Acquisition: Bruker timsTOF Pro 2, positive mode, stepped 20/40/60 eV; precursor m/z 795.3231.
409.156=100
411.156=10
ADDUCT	[2M+Na]+
FORMULA	C21H26N2O3S
